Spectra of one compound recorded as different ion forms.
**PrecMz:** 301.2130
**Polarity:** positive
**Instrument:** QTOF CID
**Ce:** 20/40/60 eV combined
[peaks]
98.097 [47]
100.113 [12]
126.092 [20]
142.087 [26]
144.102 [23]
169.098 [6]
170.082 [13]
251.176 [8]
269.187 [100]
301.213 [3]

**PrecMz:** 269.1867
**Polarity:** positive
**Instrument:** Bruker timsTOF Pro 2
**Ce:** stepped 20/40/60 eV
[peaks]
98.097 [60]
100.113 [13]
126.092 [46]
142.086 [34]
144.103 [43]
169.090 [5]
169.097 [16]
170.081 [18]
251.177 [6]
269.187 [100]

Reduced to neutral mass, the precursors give 300.2057 from 301.2130 as [M+H]+; 300.2056 from 269.1867 as [M+H-CH3OH]+.
Neutral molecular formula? C15H28N2O4
Key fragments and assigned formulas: from the [M+H-CH3OH]+ precursor, 170.081 C8H12NO3+; 144.103 C7H14NO2+; 142.086 C7H12NO2+; 126.092 C7H12NO+; 98.097 C6H12N+
Give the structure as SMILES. CCC(CC)(CNC(=O)N1CCC(C)C(C(=O)O)C1)OC
